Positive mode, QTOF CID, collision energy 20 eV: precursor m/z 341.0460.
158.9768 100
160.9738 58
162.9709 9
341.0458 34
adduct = [M+H]+
candidate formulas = C15H14Cl2N2O3 (+1.7 ppm), C9H14ClF4N2O3P (+6.0 ppm), C9H11F6N2O3P (-7.1 ppm), C22H9FOS (+8.6 ppm); 137 CHNOPSFCl formulas within 10 ppm
formula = C15H14Cl2N2O3
fragments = 158.9768 C7H5Cl2+
smiles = COCC(=O)Nc1ccc(=O)n(Cc2ccc(Cl)c(Cl)c2)c1
name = N-{1-[(3,4-dichlorophenyl)methyl]-6-oxo-1,6-dihydropyridin-3-yl}-2-methoxyacetamide
